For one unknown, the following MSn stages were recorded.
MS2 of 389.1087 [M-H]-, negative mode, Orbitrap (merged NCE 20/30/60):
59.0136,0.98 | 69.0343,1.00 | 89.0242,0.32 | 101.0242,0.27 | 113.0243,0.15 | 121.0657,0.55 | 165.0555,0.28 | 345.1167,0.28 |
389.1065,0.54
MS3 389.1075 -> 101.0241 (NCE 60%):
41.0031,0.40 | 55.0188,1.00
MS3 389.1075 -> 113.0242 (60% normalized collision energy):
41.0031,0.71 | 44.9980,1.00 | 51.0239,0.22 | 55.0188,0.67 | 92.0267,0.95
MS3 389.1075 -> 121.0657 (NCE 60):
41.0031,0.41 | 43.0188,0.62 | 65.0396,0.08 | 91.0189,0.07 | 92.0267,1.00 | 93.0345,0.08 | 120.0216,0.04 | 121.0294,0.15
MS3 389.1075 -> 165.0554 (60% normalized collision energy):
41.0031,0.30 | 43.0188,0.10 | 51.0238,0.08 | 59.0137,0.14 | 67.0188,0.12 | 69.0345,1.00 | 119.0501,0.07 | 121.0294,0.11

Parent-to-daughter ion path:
C16H21O11- -(C12H16O8)-> C4H5O3-
C16H21O11- -(C11H16O8)-> C5H5O3-
C16H21O11- -(C8H12O10)-> C8H9O-
C16H21O11- -(C7H12O8)-> C9H9O3-
{"formula": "C16H22O11", "np_class": "Terpenoids; Monoterpenoids", "smiles": "C=CC1C(OC2OC(CO)C(O)C(O)C2O)OC=C(C(=O)O)C1CC(=O)O", "name": "Secologanoside"}
